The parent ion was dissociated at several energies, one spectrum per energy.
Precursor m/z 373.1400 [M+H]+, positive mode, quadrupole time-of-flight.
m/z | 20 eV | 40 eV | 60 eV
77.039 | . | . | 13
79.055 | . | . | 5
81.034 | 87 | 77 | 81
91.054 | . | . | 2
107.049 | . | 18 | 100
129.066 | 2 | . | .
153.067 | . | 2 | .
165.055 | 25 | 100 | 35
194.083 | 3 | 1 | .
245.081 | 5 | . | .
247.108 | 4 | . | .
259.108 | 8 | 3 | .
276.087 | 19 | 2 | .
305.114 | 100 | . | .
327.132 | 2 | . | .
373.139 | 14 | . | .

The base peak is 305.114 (C15H17N2O5+) when the collision energy is low and 107.049 (C7H7O+) when it is high.
{"formula": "C19H20N2O6", "smiles": "O=C(O)COc1cccc(CNC(=O)C2CC(=O)N(Cc3ccco3)C2)c1"}
